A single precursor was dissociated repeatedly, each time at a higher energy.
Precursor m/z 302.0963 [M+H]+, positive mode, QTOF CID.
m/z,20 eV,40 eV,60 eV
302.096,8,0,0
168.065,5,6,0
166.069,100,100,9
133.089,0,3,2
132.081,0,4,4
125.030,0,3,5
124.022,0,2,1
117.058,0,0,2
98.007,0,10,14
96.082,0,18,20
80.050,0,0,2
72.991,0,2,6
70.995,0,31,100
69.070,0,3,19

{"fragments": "166.069 C9H12NS+, 98.007 C4H4NS+, 69.070 C5H9+", "formula": "C15H15N3O2S", "smiles": "O=c1oc2cccnc2n1Cc1csc(C2CCCC2)n1"}
